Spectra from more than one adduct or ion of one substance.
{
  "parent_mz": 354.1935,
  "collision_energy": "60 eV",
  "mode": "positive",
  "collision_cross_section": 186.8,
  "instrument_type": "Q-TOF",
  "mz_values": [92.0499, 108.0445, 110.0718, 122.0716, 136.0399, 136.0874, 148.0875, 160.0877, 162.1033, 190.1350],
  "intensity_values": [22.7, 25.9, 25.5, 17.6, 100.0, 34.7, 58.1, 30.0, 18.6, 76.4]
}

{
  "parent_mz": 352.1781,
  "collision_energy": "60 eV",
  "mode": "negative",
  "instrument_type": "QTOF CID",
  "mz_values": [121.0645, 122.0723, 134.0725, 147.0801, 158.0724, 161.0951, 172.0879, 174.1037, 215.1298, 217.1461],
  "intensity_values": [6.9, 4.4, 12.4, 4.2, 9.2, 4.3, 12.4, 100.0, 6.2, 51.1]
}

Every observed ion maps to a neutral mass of 353.1862 from 354.1935 as [M+H]+, 353.1854 from 352.1781 as [M-H]-.
formula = C19H23N5O2
fragments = from the [M+H]+ precursor, 190.1350 C11H16N3+, 160.0877 C9H10N3+, 148.0875 C8H10N3+, 136.0874 C7H10N3+, 136.0399 C7H6NO2+
smiles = C1(C2CC2)CN(C(=O)c2cncc(C)c2O)CC1c1nc(C2CC2)n[nH]1
